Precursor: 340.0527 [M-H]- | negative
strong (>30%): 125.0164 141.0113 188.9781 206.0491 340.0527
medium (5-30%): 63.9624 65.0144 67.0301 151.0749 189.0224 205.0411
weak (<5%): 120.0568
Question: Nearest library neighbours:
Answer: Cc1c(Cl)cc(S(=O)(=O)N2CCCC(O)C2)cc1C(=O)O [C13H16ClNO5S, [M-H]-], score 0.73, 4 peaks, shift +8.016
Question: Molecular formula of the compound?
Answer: C14H16ClN3O3S
Question: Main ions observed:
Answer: 188.9781 C7H6ClO2S-; 151.0749 C7H9N3O-; 125.0164 C7H6Cl-; 120.0568 C6H6N3-; 67.0301 C3H3N2-; 65.0144 C3HN2-; 63.9624 O2S-
Question: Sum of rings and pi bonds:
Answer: 8
Question: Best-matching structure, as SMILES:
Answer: Cc1cc(S(=O)(=O)Nc2ccnn2C2CCOC2)ccc1Cl
Question: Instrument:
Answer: Orbitrap ID-X, MSn scans merged into one pseudo-MS2
Question: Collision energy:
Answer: NCE 20/40/45/60 merged
